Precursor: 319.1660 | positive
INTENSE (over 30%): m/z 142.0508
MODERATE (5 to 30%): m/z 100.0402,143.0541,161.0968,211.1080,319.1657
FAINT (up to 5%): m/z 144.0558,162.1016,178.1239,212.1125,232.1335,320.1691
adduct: [M+H]+
neutral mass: 318.1580
formula: C17H22N2O4
fragments: 211.1080 C10H15N2O3+, 161.0968 C11H13O+, 142.0508 C6H8NO3+, 100.0402 C4H6NO2+
smiles: COc1ccc(C2CCCN2C(=O)CCN2CCOC2=O)cc1
instrument: Bruker timsTOF Pro 2
collision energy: 20 eV
ccs: 174.9
